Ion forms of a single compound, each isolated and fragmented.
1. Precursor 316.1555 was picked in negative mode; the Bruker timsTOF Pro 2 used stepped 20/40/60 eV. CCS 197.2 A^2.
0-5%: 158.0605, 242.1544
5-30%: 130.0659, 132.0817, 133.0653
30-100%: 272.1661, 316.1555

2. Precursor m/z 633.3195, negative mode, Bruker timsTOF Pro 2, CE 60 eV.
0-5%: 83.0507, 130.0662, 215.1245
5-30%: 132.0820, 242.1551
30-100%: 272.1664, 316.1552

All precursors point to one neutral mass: 317.1628 from 316.1555 as [M-H]-, 317.1634 from 633.3195 as [2M-H]-.
Question: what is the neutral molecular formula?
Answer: C18H23NO4
Question: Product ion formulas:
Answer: from the [2M-H]- precursor, 316.1552 C18H22NO4-, 272.1664 C17H22NO2-, 242.1551 C16H20NO-, 132.0820 C9H10N-
Question: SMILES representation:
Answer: CCC1OCCCC1C(=O)N1CCc2c(cccc2C(=O)O)C1
